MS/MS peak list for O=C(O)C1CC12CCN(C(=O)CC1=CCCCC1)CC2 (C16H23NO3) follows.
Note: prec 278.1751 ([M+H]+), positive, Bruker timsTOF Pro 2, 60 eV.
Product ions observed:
mz = np.array([77.0397, 91.0555, 81.0712, 79.0554, 93.0709, 136.0765, 95.0865, 94.0658, 103.0554, 108.0819, 93.0580, 109.0657])
rel = np.array([100, 72, 25, 24, 24, 17, 10, 9, 9, 8, 7, 6])
label = ["C6H5+", "C7H7+", "C6H9+", "C6H7+", "C7H9+", "C8H10NO+", "C7H11+", "C6H8N+", "C8H7+", "C7H10N+", "C6H7N+", "C7H9O+"]
CCS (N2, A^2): 169.7
